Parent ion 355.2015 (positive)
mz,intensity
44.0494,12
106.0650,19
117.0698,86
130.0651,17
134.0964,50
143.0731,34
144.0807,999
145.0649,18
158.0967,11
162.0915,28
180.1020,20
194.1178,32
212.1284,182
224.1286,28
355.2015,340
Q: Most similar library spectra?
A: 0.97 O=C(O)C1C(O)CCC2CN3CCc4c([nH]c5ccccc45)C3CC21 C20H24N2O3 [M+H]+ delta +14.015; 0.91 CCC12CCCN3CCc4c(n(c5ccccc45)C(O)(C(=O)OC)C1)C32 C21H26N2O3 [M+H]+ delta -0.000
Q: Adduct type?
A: [M+H]+
Q: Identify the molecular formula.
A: C21H26N2O3
Q: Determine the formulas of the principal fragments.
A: 212.1284 C11H18NO3+; 144.0807 C10H10N+; 143.0731 C10H9N+; 134.0964 C9H12N+; 117.0698 C9H9+
Q: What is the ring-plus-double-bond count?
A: 10
Q: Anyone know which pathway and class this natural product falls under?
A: Alkaloids; Tryptophan alkaloids; Yohimbine-like alkaloids
Q: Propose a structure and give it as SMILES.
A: COC(=O)C1C(O)CCC2CN3CCc4c([nH]c5ccccc45)C3CC21
Q: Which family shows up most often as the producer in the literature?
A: Apocynaceae
Q: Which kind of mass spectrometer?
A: Orbitrap ID-X
Q: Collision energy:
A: stepped or merged NCE 20/45/60
